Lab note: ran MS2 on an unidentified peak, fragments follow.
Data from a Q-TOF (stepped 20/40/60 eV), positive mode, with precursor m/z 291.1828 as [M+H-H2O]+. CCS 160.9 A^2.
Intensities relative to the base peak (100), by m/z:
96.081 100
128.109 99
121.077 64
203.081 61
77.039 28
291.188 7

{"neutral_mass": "308.1848", "precursor_ion": "C15H23N4O2+", "fragments": "128.109 C7H14NO+; 121.077 C7H9N2+; 96.081 C6H10N+", "formula": "C15H24N4O3", "rdbe": "6", "groups": "alcohol; methoxy; urea; piperidine; pyrazole", "smiles": "COCC1(O)CCN(C(=O)NC2CCc3cn[nH]c3C2)CC1"}
